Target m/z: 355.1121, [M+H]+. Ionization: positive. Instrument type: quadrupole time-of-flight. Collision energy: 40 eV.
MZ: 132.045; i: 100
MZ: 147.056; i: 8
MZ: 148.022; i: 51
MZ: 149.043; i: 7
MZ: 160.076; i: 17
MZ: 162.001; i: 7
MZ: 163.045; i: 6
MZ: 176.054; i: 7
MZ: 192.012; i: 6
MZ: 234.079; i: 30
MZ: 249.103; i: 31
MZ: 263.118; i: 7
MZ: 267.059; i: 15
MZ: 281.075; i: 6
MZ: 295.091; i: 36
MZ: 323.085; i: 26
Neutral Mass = 354.1038
Candidate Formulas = C9H19FN8O2S2 (-2.3 ppm), C13H17F3N2O6 (+2.7 ppm), C19H18N2O3S (+2.9 ppm), C8H18ClF3N6O4 (+5.1 ppm), C13H23ClN2O5S (+9.0 ppm); 107 CHNOPSFCl formulas within 10 ppm
Formula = C19H18N2O3S
Smiles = COC(=O)CSc1nc2ccccc2c(=O)n1-c1cccc(C)c1C
